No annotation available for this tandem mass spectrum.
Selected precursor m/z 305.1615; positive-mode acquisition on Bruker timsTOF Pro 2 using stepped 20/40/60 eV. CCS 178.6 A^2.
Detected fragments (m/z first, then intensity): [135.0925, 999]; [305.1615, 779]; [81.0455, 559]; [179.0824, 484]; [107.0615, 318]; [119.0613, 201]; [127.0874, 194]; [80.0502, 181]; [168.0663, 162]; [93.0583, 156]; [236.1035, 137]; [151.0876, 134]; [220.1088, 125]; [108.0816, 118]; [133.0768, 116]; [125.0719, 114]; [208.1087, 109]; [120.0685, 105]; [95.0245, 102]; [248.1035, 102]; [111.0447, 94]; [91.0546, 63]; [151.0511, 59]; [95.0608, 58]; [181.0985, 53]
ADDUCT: [M+H]+
NEUTRAL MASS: 304.1535
FORMULA: C15H20N4O3
RDBE: 8
GROUPS: amide, lactam, pyrazole
SMILES: O=C(C1CCCOC1c1cn[nH]c1)N1CC(=O)N(C2CC2)C1
